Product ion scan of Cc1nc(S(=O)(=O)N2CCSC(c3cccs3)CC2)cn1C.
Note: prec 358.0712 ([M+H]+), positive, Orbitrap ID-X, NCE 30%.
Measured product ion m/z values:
88.021 (6)
109.076 (6)
123.026 (100)
128.040 (3)
129.048 (4)
144.035 (10)
177.033 (14)
184.090 (7)
188.049 (9)
248.052 (69)
